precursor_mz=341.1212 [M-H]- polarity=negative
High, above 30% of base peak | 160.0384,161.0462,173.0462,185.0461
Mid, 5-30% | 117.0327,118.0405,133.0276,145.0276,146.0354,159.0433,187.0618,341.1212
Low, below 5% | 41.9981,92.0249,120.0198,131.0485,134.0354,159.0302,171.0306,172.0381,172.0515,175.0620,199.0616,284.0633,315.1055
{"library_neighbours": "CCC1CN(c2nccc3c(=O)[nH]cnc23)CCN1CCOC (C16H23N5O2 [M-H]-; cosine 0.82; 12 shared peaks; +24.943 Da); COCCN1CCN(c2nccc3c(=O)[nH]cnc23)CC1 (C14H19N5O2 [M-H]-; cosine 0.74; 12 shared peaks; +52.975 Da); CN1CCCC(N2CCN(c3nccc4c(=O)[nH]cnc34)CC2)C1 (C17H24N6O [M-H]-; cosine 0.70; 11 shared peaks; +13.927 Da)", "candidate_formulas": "C10H20F2N6O3S (-0.3 ppm), C18H16F2N4O (-2.2 ppm), C13H14N10O2 (-4.8 ppm); 34 CHNOPSFCl formulas within 5 ppm", "formula": "C18H16F2N4O", "fragments": "187.0618 C9H7N4O-; 185.0461 C9H5N4O-; 173.0462 C8H5N4O-; 161.0462 C7H5N4O-; 160.0384 C7H4N4O-", "smiles": "c1(C2CCN(c3nccc4c(=O)[nH]cnc34)CC2)ccc(F)c(F)c1", "instrument": "Orbitrap ID-X", "collision_energy": "60% (normalized)"}
